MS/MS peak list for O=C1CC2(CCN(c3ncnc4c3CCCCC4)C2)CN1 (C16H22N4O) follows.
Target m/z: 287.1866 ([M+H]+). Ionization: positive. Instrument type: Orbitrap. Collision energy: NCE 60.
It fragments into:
# major [over 30%]
164.1180 [C9H14N3+], 176.1181 [C10H14N3+], 287.1864 [C16H23N4O+]
# moderate [5 to 30%]
84.0806 [C5H10N+], 122.0962, 124.0754 [C7H10NO+], 132.0805 [C9H10N+], 148.0866 [C8H10N3+], 149.1072 [C9H13N2+], 202.1335 [C12H16N3+]
# minor [up to 5%]
79.0541 [C6H7+], 80.0493 [C5H6N+], 81.0696 [C6H9+], 82.0649 [C5H8N+], 96.0805 [C6H10N+], 160.0867 [C9H10N3+], 161.0947 [C9H11N3+], 162.1023 [C9H12N3+], 214.1337 [C13H16N3+], 228.1495 [C14H18N3+]
